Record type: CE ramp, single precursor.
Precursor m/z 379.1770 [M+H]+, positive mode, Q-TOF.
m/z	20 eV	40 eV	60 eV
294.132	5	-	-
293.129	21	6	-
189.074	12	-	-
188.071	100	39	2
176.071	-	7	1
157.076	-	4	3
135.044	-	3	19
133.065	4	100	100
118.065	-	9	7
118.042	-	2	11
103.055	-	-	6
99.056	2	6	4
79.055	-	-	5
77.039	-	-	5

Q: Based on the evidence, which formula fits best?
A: C21H22N4O3
Q: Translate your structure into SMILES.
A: c1cccc(CN2CCNC2=O)c1NCc1ncc(-c2ccc(OC)cc2)o1
